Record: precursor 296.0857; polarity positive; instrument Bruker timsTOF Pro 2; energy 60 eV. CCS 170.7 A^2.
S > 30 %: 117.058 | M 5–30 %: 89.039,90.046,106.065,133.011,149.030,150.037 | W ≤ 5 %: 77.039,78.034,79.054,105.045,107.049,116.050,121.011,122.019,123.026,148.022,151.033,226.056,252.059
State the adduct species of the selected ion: [M+H]+
MolecularFormula: C16H13N3OS
Fragment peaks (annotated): 117.058 C8H7N+, 106.065 C7H8N+, 78.034 C5H4N+
Translate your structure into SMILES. CC(=O)Nc1ccc(-c2csc(-c3ccccn3)n2)cc1
